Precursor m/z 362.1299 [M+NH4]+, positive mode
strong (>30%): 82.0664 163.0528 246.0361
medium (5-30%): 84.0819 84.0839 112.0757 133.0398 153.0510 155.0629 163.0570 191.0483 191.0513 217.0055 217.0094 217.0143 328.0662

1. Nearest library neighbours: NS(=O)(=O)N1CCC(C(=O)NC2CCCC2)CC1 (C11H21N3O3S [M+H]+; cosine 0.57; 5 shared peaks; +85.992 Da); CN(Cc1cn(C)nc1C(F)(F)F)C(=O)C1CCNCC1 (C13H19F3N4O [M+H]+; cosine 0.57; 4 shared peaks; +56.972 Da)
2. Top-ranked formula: C13H17FN4O4S
3. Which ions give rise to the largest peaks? 191.0483 C6H11N2O3S+; 163.0528 C5H11N2O2S+; 112.0757 C6H10NO+; 84.0819 C5H10N+; 82.0664 C5H8N+
4. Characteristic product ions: 84.0819 = tetrahydropyridinium (piperidine type)
5. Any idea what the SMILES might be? NC(=O)c1cc(NC(=O)C2CCN(S(N)(=O)=O)CC2)ccc1F
6. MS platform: Bruker timsTOF Pro 2
7. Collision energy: 40 eV
8. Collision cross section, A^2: 174.3
